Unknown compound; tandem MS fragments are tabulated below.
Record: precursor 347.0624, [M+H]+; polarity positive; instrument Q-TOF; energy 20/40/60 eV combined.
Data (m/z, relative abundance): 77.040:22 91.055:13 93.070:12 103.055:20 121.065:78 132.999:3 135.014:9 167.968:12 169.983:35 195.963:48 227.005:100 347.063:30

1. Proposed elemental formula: C17H15ClN2O2S
2. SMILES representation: CC(c1cccc(O)c1)N(C)C(=O)c1sc2ncccc2c1Cl
3. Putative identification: 3-chloro-N-[1-(3-hydroxyphenyl)ethyl]-N-methylthieno[2,3-b]pyridine-2-carboxamide
